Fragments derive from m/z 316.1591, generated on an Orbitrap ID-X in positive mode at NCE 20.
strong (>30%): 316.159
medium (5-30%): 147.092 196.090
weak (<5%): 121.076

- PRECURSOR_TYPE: [M+H]+
- Enter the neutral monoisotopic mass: 315.1518
- Possible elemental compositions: C16H21N5S (+0.2 ppm), C11H24F2N3O3P (-1.6 ppm), C8H25N7O2S2 (+2.2 ppm); 15 CHNOPSFCl formulas within 5 ppm
- MolecularFormula: C16H21N5S
- Which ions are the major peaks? 196.090 C9H14N3S+, 147.092 C9H11N2+
- Functional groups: thioether, pyridine, piperazine, pyrimidine
- Enter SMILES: CSc1nc(C)c(C)c(N2CCN(c3ccccn3)CC2)n1
- Name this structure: 4,5-dimethyl-2-(methylsulfanyl)-6-[4-(pyridin-2-yl)piperazin-1-yl]pyrimidine
